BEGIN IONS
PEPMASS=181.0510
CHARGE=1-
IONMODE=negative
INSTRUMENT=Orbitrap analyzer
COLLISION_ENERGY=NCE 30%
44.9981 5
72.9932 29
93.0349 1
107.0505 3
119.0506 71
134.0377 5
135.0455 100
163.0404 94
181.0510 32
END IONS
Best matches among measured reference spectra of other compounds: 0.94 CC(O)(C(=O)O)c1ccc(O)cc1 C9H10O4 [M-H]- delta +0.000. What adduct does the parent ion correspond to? [M-H]-. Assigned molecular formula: C9H10O4. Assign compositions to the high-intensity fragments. 163.0404 C9H7O3-; 135.0455 C8H7O2-; 119.0506 C8H7O-; 107.0505 C7H7O-; 72.9932 C2HO3-; 44.9981 CHO2-. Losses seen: H2O (water) to 163.0404, CH2O2 (formic acid (or H2O + CO)) to 135.0455. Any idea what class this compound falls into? Phenylpropanoids and polyketides > Phenylpropanoic acids. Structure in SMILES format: O=C(O)C(O)Cc1ccc(O)cc1. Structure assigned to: (+-)-3-(4-Hydroxyphenyl)lactic acid. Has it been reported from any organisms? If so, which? Homo sapiens.
